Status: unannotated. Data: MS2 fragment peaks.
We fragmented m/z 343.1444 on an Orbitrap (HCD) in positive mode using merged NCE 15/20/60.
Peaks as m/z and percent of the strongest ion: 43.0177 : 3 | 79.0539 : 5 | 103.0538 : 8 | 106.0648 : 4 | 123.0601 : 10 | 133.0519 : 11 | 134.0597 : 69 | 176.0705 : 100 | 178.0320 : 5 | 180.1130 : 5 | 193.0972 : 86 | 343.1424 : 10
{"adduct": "[M+H]+", "formula": "C19H19FN2O3", "smiles": "C(NC(=O)CCc1ccccc1F)c1ccc(-c2c(C)noc2C)o1"}
